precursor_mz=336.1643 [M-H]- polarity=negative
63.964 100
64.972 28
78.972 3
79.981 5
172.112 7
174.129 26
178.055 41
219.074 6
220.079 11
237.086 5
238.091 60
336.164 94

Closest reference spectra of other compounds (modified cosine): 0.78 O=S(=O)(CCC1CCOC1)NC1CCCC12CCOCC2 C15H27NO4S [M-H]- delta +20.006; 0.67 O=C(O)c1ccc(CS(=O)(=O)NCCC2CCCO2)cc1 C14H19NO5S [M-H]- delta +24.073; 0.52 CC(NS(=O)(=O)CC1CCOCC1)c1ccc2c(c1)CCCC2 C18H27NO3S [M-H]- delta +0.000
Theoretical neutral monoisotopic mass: 337.1712
Which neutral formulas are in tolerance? C18H27NO3S (+1.2 ppm), C19H20FN5 (+3.9 ppm), C10H23F4N5O3 (-6.3 ppm), C10H24ClN9O2 (-7.6 ppm), C8H22F3N7O4 (+9.0 ppm); 30 CHNOPSFCl formulas within 10 ppm
Best-fit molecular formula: C18H27NO3S
PRECURSOR_FORMULA: C18H26NO3S-
Rings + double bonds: 6
Give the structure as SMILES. O=S(=O)(CC1CCOCC1)NC1CCCC1Cc1ccccc1
MS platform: Bruker timsTOF Pro 2
Energy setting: 40 eV
CCS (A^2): 186.0
